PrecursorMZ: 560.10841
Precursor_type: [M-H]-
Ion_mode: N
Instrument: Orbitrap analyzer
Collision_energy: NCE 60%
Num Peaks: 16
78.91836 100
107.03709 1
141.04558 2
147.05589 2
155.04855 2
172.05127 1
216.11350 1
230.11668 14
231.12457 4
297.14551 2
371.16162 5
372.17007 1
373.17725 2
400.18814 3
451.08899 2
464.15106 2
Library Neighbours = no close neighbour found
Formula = C23H28BrN7O3S
Rdbe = 13
Smiles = CNS(=O)(=O)c1ccccc1Nc1nc(Nc2ccc(N3CCN(C)CC3)cc2OC)ncc1Br
Name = ALK inhibitor 1
